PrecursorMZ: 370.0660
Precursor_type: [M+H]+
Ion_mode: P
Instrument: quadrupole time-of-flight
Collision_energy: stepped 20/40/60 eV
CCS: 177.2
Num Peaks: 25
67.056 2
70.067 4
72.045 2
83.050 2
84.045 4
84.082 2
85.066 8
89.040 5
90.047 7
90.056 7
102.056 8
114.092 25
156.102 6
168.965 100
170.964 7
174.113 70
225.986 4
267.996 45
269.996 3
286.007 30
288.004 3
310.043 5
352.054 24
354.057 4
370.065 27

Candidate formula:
C16H20BrNO4
Structure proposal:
O=C(O)CCN(C(=O)Cc1cccc(Br)c1)C1CCOCC1
